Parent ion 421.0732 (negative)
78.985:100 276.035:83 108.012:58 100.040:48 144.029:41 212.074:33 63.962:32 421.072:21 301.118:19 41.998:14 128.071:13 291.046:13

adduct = [M-H]-
formula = C15H22N2O8S2
precursor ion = C15H21N2O8S2-
fragments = 291.046 C10H15N2O4S2-, 212.074 C10H14NO2S-, 144.029 C5H6NO4-, 108.012 C2H6NO2S-, 100.040 C4H6NO2-, 78.985 CH3O2S-, 63.962 O2S-, 41.998 CNO-
smiles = C(CCC(=O)O)(NS(=O)(=O)c1ccc(C)c(N(C)S(C)(=O)=O)c1C)C(=O)O
instrument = Orbitrap ID-X, MSn scans merged into one pseudo-MS2
collision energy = stepped or merged NCE 20/30/40/60
